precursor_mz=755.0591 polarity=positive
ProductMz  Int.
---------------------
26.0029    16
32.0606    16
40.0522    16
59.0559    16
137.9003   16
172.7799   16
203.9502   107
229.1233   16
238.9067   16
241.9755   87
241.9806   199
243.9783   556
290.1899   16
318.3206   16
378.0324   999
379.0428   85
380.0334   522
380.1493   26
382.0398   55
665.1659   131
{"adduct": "[2M+H]+", "formula": "C17H16BrNO4", "fragments": "378.0324 C17H17BrNO4+, 241.9806 C9H9BrNO2+", "rdbe": "10", "smiles": "O=C(c1occc1Br)N1CCCC1c1cccc2c1OCCO2", "instrument": "Bruker timsTOF Pro 2", "collision_energy": "40 eV", "ccs": "232.1"}
